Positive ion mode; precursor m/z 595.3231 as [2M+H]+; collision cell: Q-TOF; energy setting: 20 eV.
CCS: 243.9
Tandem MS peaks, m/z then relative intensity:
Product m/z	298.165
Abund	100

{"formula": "C15H23NO5", "fragments": "298.165 C15H24NO5+", "rdbe": "5"}
